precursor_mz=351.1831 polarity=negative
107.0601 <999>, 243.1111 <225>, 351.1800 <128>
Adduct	[M-H]-
Formula	C20H24N4O2
Fragments	107.0601 C6H7N2-
Groups	amide; tertiary amine; benzene ring; pyridine; piperidine
Smiles	Cc1cccnc1NC(=O)C1CCCN(Cc2ccc(C(N)=O)cc2)C1
Instrument	Bruker timsTOF Pro 2
Collision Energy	40 eV
Ccs	184.1
